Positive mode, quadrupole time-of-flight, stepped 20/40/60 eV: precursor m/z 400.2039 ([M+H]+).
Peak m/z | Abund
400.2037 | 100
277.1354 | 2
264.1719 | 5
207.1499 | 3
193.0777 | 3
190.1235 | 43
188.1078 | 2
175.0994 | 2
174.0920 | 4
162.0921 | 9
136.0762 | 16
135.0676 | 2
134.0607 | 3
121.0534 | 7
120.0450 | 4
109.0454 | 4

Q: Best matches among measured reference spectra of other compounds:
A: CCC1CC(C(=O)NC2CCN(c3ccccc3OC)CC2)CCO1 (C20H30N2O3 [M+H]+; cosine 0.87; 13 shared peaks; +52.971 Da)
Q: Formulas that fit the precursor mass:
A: C14H33N5O4S2 (-1.9 ppm), C22H26FN3O3 (+2.0 ppm), C15H34N3O5PS (+2.4 ppm), C12H27ClF5N7 (+7.4 ppm), C20H34NO3PS (-7.7 ppm); 80 CHNOPSFCl formulas within 10 ppm
Q: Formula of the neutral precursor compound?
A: C22H26FN3O3
Q: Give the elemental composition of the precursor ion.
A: C22H27FN3O3+
Q: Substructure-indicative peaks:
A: 109.0454 = fluorobenzyl
Q: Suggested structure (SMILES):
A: COc1ccccc1N1CCC(NC(=O)CNC(=O)Cc2cccc(F)c2)CC1
Q: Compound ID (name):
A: 2-(3-fluorophenyl)-N-({[1-(2-methoxyphenyl)piperidin-4-yl]carbamoyl}methyl)acetamide
